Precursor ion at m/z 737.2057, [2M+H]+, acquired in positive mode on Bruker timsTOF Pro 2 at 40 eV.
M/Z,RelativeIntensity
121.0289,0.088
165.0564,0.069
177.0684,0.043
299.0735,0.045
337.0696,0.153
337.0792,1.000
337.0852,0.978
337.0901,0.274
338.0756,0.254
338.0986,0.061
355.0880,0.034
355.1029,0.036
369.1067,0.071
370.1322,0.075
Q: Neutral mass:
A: 368.1008
Q: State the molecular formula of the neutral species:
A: C19H16N2O6
Q: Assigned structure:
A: COC(=O)c1ccc(OCC(=O)Nc2ccc3c(c2)C(=O)N(C)C3=O)cc1
